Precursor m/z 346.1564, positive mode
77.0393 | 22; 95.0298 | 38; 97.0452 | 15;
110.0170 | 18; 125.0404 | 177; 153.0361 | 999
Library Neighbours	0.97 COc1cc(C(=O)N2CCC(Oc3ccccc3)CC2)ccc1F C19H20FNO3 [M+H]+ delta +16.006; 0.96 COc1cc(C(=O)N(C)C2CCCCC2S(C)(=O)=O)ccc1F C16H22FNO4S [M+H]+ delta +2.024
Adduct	[M+H]+
Formula	C18H20FN3O3
Precursor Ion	C18H21FN3O3+
Fragments	153.0361 C8H6FO2+; 125.0404 C7H6FO+; 95.0298 C6H4F+
Name	2-[(3aR,6aR)-2-(4-fluoro-3-methoxybenzoyl)-octahydrocyclopenta[c]pyrrol-3a-yl]-5-methyl-1,3,4-oxadiazole
Smiles	COc1cc(C(=O)N2CC3CCCC3(c3nnc(C)o3)C2)ccc1F
Instrument	Bruker timsTOF Pro 2
Collision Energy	40 eV
Ccs	180.5
